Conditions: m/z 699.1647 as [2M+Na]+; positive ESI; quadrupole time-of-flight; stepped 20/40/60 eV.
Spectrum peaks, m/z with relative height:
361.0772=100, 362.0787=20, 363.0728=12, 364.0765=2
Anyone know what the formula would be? C14H18N4O2S2
Precursor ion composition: C28H36N8NaO4S4+
